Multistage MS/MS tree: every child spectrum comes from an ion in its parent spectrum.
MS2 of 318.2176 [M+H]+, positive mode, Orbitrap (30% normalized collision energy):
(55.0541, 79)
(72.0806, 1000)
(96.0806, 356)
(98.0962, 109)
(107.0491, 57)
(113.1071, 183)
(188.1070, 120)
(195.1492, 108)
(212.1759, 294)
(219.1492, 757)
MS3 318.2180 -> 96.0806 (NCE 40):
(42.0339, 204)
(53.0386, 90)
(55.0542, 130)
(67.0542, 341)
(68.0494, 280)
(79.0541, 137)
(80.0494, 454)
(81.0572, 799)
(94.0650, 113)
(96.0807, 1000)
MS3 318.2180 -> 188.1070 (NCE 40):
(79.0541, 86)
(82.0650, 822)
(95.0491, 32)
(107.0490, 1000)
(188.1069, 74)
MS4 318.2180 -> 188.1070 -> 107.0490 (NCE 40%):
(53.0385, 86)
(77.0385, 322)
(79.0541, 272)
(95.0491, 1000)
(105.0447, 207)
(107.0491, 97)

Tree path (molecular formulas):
C18H28N3O2+ -(C12H18N2O2)-> C6H10N+
C18H28N3O2+ -(C6H14N2O)-> C12H14NO+ -(C5H7N)-> C7H7O+
Q: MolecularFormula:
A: C18H27N3O2
Q: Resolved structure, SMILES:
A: CC(C)C(N)C(=O)N1CCC2(CC1)CNCc1ccccc1O2
